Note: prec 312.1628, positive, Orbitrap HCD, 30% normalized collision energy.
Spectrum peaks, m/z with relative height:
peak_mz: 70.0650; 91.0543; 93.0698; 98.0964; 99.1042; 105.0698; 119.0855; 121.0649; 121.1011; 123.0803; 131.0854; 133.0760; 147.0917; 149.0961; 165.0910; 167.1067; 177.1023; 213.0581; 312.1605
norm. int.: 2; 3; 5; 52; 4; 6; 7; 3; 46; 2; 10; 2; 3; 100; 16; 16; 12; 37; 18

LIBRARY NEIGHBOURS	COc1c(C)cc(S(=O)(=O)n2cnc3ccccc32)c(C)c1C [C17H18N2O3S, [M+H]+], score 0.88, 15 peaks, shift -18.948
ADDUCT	[M+H]+
FORMULA	C16H25NO3S
FRAGMENTS	149.0961 C10H13O+, 121.1011 C9H13+, 98.0964 C6H12N+
SMILES	COc1c(C)cc(S(=O)(=O)N2CCCCCC2)c(C)c1C
